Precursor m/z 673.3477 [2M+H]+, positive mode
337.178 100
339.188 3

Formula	C18H20N6O
Rdbe	12
Instrument	Bruker timsTOF Pro 2
Collision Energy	20 eV
Ccs	242.6
